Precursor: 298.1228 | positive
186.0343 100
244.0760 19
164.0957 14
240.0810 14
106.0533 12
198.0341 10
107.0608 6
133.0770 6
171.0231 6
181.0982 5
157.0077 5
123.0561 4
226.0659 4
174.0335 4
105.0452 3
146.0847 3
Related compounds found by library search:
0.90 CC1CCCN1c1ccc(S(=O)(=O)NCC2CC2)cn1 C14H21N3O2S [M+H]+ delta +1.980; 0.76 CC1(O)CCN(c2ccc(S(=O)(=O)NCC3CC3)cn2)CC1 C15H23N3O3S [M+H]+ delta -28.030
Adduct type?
[M+H]+
Possible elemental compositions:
C13H16F5NO (+1.1 ppm), C13H19N3O3S (+2.7 ppm), C11H21F2N3S2 (+3.5 ppm), C11H21FNO5P (+4.7 ppm), C12H22Cl2FN3 (-6.6 ppm); 30 CHNOPSFCl formulas within 10 ppm
Based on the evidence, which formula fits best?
C13H19N3O3S
Structure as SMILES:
O=S(=O)(NCC1CC1)c1ccc(N2CC(CO)C2)nc1
Which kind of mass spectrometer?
Bruker timsTOF Pro 2
Collision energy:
40 eV
Collision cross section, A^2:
175.1
